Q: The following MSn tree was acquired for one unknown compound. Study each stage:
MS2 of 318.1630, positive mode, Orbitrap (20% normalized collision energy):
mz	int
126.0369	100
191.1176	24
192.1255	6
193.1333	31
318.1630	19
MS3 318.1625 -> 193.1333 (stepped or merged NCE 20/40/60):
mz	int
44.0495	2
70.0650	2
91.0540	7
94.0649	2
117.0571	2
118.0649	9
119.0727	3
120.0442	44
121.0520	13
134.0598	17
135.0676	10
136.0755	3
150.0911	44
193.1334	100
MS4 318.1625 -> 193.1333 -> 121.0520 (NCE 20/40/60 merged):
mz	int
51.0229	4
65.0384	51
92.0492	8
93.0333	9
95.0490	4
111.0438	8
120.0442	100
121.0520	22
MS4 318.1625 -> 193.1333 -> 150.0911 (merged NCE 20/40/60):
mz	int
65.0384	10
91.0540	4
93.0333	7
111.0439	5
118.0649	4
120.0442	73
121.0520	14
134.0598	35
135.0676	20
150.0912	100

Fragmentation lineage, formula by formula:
C17H24N3OS+ -(C6H7NS)-> C11H17N2O+ -(C4H10N)-> C7H7NO+
C17H24N3OS+ -(C6H7NS)-> C11H17N2O+ -(C2H5N)-> C9H12NO+
Question: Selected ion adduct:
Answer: [M+H]+
Question: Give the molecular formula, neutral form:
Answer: C17H23N3OS
Question: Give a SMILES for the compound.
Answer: COc1ccccc1N1CCN(Cc2sc(C)nc2C)CC1
